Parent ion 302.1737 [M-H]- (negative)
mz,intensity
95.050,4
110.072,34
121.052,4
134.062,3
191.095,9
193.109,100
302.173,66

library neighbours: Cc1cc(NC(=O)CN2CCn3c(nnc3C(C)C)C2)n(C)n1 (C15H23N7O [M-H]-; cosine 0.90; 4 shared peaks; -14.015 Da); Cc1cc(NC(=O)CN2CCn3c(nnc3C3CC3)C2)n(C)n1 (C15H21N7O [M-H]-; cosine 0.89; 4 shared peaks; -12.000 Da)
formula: C14H21N7O
fragments: 193.109 C9H13N4O-, 191.095 C9H11N4O-, 110.072 C5H8N3-
smiles: CCc1nnc2n1CCN(CC(=O)Nc1cc(C)nn1C)C2
name: N-(1,3-dimethyl-1H-pyrazol-5-yl)-2-{3-ethyl-5H,6H,7H,8H-[1,2,4]triazolo[4,3-a]pyrazin-7-yl}acetamide
instrument: Bruker timsTOF Pro 2
collision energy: stepped 20/40/60 eV
ccs: 188.9
